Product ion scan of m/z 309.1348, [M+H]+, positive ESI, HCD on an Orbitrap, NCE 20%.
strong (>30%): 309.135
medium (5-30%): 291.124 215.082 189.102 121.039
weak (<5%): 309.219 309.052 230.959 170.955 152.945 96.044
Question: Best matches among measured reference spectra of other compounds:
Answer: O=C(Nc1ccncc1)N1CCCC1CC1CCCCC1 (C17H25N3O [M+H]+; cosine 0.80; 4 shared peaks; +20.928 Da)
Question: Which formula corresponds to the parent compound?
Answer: C17H16N4O2
Question: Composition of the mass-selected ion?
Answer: C17H17N4O2+
Question: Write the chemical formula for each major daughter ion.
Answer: 291.124 C17H15N4O+; 189.102 C11H13N2O+; 121.039 C6H5N2O+
Question: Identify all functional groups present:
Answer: amide, methoxy, benzene ring, pyridine, pyrazole
Question: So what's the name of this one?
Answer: EiM08-38451
Question: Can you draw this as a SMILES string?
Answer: COc1ccc(-c2cc(C(=O)Nc3ccccn3)n(C)n2)cc1
